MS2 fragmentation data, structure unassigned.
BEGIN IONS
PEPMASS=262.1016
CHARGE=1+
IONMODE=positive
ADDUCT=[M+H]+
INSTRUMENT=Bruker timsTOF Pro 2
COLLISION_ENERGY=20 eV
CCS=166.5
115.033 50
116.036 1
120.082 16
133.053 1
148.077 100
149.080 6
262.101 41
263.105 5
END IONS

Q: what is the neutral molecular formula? C13H15N3OS
Propose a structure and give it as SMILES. Cc1csc(NC(=O)CC(C)c2ccncc2)n1
Name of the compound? N-(4-methyl-1,3-thiazol-2-yl)-3-(pyridin-4-yl)butanamide
